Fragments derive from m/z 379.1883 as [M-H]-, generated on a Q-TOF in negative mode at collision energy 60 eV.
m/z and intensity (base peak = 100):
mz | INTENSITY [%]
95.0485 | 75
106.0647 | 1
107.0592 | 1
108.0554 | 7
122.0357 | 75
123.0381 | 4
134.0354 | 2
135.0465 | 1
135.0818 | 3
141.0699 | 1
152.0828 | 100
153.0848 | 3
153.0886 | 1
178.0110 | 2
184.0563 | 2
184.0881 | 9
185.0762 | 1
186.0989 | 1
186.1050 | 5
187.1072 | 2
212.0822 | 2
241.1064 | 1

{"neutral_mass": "380.1961", "formula": "C20H24N6O2", "smiles": "Cc1cc(NC(=O)Cn2nc3n(c2=O)CCCCC3)n(Cc2ccccc2)n1"}
